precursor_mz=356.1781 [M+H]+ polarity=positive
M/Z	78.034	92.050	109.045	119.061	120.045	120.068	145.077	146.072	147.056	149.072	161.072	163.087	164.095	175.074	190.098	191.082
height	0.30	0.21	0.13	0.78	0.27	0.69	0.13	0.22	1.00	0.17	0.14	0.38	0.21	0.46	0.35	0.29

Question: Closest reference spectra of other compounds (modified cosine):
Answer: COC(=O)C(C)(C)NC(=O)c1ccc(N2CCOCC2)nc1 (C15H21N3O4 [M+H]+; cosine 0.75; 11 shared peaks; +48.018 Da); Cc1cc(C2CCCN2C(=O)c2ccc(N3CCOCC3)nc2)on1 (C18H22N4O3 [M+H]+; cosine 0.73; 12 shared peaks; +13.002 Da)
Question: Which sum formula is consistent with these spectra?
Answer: C20H22FN3O2
Question: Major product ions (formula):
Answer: 191.082 C10H11N2O2+; 190.098 C10H12N3O+; 163.087 C9H11N2O+; 147.056 C8H7N2O+; 120.068 C7H8N2+; 120.045 C7H6NO+; 119.061 C7H7N2+; 78.034 C5H4N+
Question: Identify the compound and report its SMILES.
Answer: C1C(NC(=O)c2ccc(N3CCOCC3)nc2)CC1c1ccccc1F
Question: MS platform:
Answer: Bruker timsTOF Pro 2
Question: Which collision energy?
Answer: 60 eV
Question: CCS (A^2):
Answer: 199.9
